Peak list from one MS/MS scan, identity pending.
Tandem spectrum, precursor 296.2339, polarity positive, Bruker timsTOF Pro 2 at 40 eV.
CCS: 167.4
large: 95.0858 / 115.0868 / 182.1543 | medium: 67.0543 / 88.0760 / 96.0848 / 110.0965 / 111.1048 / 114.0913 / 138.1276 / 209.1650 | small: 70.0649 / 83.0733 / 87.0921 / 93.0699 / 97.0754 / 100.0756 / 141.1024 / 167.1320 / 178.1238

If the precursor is [M+H]+, then M = 296.2339 - 1.0073 = 295.2266 Da.
Candidates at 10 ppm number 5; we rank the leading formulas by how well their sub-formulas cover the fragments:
C16H29N3O2 +2.2 ppm, 96%
C9H26FN9O +7.4 ppm, 48%
C9H29N9S -0.1 ppm, 10%
The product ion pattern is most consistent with C16H29N3O2 (mass error +2.2 ppm, RDBE 4).
Peak-by-peak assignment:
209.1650 C12H21N2O+, loss of morpholine (C4H9NO)
182.1543 C11H20NO+, loss of C5H10N2O
138.1276 C9H16N+, loss of C7H14N2O2
115.0868 C5H11N2O+, loss of C11H19NO
114.0913 C6H12NO+, loss of C10H18N2O
111.1048 C7H13N+, loss of C9H17N2O2
95.0858 C7H11+, loss of C9H19N3O2
Assign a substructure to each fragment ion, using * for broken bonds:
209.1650 *C1(C(C)NC2CCN(C)C2=O)CCCC1
182.1543 *C(C)C1(N2CCOCC2)CCCC1
115.0868 *NC1CCN(C)C1=O
111.1048 *NC(C)C1(*)CCCC1
Our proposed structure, CC(NC1CCN(C)C1=O)C1(N2CCOCC2)CCCC1, matches the formula C16H29N3O2.
The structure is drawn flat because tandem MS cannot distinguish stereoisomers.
